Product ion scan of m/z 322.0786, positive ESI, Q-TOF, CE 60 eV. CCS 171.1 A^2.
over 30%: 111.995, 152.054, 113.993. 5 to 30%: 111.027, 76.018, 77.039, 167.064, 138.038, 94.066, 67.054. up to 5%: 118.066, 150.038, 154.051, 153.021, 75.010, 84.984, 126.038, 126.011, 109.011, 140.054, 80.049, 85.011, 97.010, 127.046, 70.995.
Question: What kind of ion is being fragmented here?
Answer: [M+H]+
Question: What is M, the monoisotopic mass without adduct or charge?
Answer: 321.0703
Question: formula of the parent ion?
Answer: C15H17ClN3OS+
Question: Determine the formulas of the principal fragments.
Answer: 167.064 C8H11N2S+; 152.054 C8H10NS+; 111.995 C5H3ClN+; 111.027 C6H7S+; 76.018 C5H2N+
Question: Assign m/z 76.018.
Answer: C5H2N+
Question: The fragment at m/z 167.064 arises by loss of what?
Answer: C7H6ClNO
Question: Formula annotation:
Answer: C15H16ClN3OS
Question: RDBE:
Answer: 9
Question: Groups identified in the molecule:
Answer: amide, pyridine, thiazole, aryl chloride
Question: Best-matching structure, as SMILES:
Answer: Cc1nc2c(s1)C(N(C)C(=O)c1ncccc1Cl)CCC2
